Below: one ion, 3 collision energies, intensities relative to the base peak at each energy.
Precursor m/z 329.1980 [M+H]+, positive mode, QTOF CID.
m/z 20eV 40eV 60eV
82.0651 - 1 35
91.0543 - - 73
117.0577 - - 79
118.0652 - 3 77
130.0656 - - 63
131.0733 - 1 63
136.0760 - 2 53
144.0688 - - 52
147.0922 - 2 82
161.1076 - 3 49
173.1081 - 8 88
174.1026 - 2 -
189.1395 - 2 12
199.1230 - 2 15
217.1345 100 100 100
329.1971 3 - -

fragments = 217.1345 C13H17N2O+; 199.1230 C13H15N2+; 189.1395 C12H17N2+; 173.1081 C11H13N2+; 161.1076 C10H13N2+; 147.0922 C9H11N2+; 144.0688 C9H8N2+; 131.0733 C9H9N+
formula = C18H24N4O2
smiles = CC(C)c1noc(C(C)Nc2cccc(N3CCCCC3=O)c2)n1
